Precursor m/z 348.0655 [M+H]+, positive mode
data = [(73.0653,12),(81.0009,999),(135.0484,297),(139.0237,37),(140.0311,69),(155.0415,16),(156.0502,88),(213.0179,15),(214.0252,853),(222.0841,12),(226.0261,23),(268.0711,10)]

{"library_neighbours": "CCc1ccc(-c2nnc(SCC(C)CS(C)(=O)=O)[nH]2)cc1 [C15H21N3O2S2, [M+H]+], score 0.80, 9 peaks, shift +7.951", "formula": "C13H15F2N3O2S2", "smiles": "C(Sc1n[nH]c(-c2cc(F)cc(F)c2)n1)C(C)CS(C)(=O)=O", "name": "5-(3,5-difluorophenyl)-3-[(3-methanesulfonyl-2-methylpropyl)sulfanyl]-1H-1,2,4-triazole", "instrument": "Bruker timsTOF Pro 2", "collision_energy": "40 eV", "ccs": "173.1"}
